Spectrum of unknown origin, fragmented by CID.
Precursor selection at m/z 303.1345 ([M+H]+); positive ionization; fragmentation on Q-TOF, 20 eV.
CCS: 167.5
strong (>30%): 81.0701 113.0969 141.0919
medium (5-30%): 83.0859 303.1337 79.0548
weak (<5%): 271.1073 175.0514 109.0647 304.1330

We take [M+H]+, so the intact neutral weighs 303.1345 - 1.0073 = 302.1272 Da.
Mass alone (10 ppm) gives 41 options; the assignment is C16H18N2O4, error +1.9 ppm, RDBE 9.
Annotated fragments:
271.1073 C15H15N2O3+, loss of methanol (CH4O)
113.0969 C7H13O+, loss of C9H6N2O3
83.0859 C6H11+, loss of C10H8N2O4
81.0701 C6H9+, loss of C10H10N2O4
79.0548 C6H7+, loss of C10H12N2O4
Identified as 3-(1,3-dioxaindan-5-yl)-5-[1-(2-methoxyethyl)cyclobutyl]-1,2,4-oxadiazole (C16H18N2O4); SMILES: COCCC1(c2nc(-c3ccc4c(c3)OCO4)no2)CCC1
